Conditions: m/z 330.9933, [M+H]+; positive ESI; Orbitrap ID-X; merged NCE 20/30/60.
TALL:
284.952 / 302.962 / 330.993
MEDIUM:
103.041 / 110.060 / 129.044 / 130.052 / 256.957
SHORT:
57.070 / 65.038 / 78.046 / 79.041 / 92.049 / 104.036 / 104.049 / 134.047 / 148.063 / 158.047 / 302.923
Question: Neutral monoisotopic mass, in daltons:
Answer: 329.9865
Question: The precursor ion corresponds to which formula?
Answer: C11H12IN2O2+
Question: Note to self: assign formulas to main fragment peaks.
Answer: 302.962 C9H8IN2O2+; 284.952 C9H6IN2O+; 256.957 C8H6IN2+
Question: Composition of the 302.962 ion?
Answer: C9H8IN2O2+
Question: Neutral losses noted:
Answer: C2H4 (ethylene) to 302.962, C2H6O (ethanol) to 284.952
Question: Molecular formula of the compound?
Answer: C11H11IN2O2
Question: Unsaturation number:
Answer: 7
Question: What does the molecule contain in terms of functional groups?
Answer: ester, pyridine, imidazole
Question: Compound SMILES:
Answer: CCOC(=O)c1nc2ccc(C)cn2c1I
